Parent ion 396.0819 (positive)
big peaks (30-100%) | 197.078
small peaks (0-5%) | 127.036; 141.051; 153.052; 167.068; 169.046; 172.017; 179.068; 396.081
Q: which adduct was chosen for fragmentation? [M+H]+. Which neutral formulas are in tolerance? C18H8F3N7O (+1.0 ppm), C19H16ClF2NO4 (+2.6 ppm), C12H18F5N3O2S2 (-3.6 ppm), C11H24Cl2N3O6P (-8.5 ppm); 185 CHNOPSFCl formulas within 10 ppm. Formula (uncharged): C19H16ClF2NO4. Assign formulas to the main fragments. 197.078 C11H11F2O+; 153.052 C9H7F2+; 127.036 C7H5F2+. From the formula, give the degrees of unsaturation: 11. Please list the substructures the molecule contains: amide, benzene ring, aryl fluoride, aryl chloride. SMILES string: O=C(Nc1cc2c(cc1Cl)OCO2)C1(c2ccc(F)cc2F)CCOCC1. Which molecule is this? N-(6-chloro-1,3-dioxaindan-5-yl)-4-(2,4-difluorophenyl)oxane-4-carboxamide. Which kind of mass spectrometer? Bruker timsTOF Pro 2. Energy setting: 20 eV. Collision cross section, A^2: 180.9.
